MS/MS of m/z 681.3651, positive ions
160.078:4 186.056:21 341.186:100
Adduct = [2M+H]+
Formula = C20H24N2O3
Rdbe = 10
Smiles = COc1cnc2ccccc2c1C(=O)N1CCCC2(CCCOC2)C1
Instrument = Bruker timsTOF Pro 2
Collision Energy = 60 eV
Ccs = 261.1
